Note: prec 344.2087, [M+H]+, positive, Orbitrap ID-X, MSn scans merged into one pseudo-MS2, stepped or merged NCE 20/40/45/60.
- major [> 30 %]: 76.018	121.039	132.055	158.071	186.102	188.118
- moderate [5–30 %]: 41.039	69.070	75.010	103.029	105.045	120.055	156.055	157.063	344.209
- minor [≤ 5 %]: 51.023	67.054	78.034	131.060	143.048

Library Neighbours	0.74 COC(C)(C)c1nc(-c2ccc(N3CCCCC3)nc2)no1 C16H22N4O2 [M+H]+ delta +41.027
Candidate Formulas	C13H28F3N5S (-1.0 ppm), C18H25N5O2 (+1.7 ppm), C14H30FNO7 (+2.3 ppm); 14 CHNOPSFCl formulas within 5 ppm
Formula	C18H25N5O2
Fragments	132.055 C7H6N3+; 120.055 C6H6N3+; 105.045 C6H5N2+; 103.029 C6H3N2+; 76.018 C5H2N+; 75.010 C5HN+; 69.070 C5H9+; 41.039 C3H5+
Smiles	CCCCN(C)C(=O)c1nc(-c2ccnc(N3CCCCC3)c2)no1
Name	N-BUTYL-N-METHYL-3-[2-(PIPERIDIN-1-YL)PYRIDIN-4-YL]-1,2,4-OXADIAZOLE-5-CARBOXAMIDE
